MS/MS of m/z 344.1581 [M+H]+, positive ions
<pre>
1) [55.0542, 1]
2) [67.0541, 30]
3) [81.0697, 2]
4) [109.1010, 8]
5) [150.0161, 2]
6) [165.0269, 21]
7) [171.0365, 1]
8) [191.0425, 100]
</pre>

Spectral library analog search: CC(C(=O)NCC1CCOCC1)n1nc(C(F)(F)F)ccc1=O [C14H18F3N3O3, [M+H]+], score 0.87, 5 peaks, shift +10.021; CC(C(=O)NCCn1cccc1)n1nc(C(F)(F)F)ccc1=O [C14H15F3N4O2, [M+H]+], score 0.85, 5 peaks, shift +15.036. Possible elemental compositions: C16H20F3N3O2 (+0.2 ppm), C21H23ClFN (+1.5 ppm), C14H31ClNO2PS (+1.9 ppm), C13H30ClN3OS2 (-3.1 ppm); 27 CHNOPSFCl formulas within 5 ppm. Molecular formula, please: C16H20F3N3O2. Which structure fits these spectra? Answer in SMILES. CC(C(=O)NCCC1=CCCCC1)n1nc(C(F)(F)F)ccc1=O. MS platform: Orbitrap ID-X. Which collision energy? NCE 60.
